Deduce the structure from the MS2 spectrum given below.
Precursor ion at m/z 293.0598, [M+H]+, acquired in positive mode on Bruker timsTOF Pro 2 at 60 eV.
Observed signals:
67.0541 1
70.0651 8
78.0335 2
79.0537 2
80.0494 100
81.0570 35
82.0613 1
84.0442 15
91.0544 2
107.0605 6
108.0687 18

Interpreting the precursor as [M+H]+ gives M = 293.0598 - 1.0073, i.e. 292.0525 Da.
61 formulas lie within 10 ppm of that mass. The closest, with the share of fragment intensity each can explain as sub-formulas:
C14H8N6S -2.0 ppm, 99%
C13H12N2O4S +2.6 ppm, 99%
C16H9ClN4 +3.3 ppm, 99%
The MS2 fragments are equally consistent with C13H12N2O4S and with C14H8N6S; C13H12N2O4S is the formula (+2.6 ppm, RDBE 9).
Given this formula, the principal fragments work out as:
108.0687 C6H8N2+, loss of C7H5O4S
107.0605 C6H7N2+, loss of C7H6O4S
80.0494 C5H6N+, loss of C8H7NO4S
Observed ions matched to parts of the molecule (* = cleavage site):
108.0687 *Nc1cncc(C)c1
107.0605 *Nc1cncc(C)c1
80.0494 *c1cncc(*)c1
Conclusion: N-(5-methylpyridin-3-yl)-1,3-dioxaindane-5-sulfonamide, C13H12N2O4S, c1(NS(=O)(=O)c2ccc3c(c2)OCO3)cncc(C)c1.
